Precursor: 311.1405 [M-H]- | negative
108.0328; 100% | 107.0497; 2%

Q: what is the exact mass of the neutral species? 312.1474
Candidate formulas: C18H20N2O3 (+1.2 ppm), C11H26ClN4O2P (-1.3 ppm), C10H25ClN6OS (-6.8 ppm); 37 CHNOPSFCl formulas within 10 ppm
Formula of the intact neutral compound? C18H20N2O3
Which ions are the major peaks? 108.0328 C5H4N2O-
Moieties: amide; alcohol; benzene ring; pyridine
Structure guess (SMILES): c1cc(C)ccc1Oc1ccc(NC(=O)C2(CO)CCC2)cn1
Which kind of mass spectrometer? Bruker timsTOF Pro 2
CE: 60 eV
Collision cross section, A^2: 185.4
